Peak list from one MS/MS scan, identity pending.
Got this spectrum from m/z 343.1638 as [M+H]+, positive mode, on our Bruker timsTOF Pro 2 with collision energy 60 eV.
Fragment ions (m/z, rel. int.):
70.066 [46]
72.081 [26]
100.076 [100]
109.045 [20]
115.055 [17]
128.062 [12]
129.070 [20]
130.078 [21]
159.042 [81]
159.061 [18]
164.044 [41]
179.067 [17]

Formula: C17H21F3N2O2
Smiles: CN1CCOC(C(=O)NC2CC(c3ccc(C(F)(F)F)cc3)C2)C1
